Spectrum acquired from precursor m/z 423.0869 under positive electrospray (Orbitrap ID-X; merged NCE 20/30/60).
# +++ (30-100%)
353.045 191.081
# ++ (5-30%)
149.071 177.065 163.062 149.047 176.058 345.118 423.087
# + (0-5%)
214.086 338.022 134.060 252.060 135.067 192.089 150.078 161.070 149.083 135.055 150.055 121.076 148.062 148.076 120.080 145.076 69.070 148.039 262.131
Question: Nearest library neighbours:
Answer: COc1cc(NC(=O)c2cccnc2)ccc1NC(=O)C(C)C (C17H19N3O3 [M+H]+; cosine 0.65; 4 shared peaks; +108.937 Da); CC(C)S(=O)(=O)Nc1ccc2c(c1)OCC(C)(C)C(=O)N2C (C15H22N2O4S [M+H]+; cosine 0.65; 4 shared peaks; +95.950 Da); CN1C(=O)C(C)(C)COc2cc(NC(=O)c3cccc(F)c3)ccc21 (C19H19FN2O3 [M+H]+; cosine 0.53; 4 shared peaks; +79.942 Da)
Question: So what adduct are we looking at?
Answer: [M+H]+
Question: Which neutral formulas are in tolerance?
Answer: C15H25ClF2O5S2 (-0.9 ppm), C20H20Cl2N2O4 (-0.9 ppm), C9H17F6N4O6P (+1.5 ppm), C21H23ClO3S2 (+4.5 ppm); 147 CHNOPSFCl formulas within 5 ppm
Question: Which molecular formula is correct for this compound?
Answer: C20H20Cl2N2O4
Question: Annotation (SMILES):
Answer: CN1C(=O)C(C)(C)COc2cc(NC(=O)COc3ccc(Cl)cc3Cl)ccc21
